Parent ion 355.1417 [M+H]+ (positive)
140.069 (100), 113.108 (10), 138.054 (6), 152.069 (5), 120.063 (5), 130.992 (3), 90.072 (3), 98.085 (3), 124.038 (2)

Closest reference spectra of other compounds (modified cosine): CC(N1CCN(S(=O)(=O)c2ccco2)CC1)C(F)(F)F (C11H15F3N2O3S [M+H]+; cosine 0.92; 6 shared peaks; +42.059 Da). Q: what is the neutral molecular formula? C13H21F3N4O2S. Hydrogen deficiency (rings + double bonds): 4. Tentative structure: CC(C)n1cnc(S(=O)(=O)N2CCN(C(C)C(F)(F)F)CC2)c1. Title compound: 1-{[1-(propan-2-yl)-1H-imidazol-4-yl]sulfonyl}-4-(1,1,1-trifluoropropan-2-yl)piperazine. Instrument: Bruker timsTOF Pro 2. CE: 60 eV. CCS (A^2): 173.6.
